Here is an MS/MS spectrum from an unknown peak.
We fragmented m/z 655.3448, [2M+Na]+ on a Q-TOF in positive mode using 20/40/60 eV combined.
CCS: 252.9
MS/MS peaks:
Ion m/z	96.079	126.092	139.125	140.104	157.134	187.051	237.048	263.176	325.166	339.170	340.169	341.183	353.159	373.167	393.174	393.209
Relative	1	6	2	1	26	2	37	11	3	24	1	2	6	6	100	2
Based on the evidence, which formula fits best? C18H24N2O3
Compound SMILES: CC(C)(C)C(=O)NCc1ccc(C(=O)N2C3COCC2C3)cc1
Q: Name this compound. 2,2-dimethyl-N-[(4-{3-oxa-6-azabicyclo[3.1.1]heptane-6-carbonyl}phenyl)methyl]propanamide
